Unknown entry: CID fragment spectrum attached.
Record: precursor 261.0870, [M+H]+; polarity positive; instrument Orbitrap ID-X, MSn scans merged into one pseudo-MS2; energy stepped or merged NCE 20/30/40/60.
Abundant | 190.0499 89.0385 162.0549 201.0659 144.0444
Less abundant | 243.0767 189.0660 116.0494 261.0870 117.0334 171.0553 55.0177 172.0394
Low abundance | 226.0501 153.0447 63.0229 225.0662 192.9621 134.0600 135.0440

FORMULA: C13H12N2O4
SMILES: O=C(O)CCNC(=O)c1cc2ccccc2c(=O)[nH]1
